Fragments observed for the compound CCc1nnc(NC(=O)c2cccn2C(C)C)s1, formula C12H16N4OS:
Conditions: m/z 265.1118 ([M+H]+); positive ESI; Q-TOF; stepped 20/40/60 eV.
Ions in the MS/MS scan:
> 30 %	94.029, 136.076
5–30 %	156.023, 265.112
≤ 5 %	66.035
CCS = 163.8
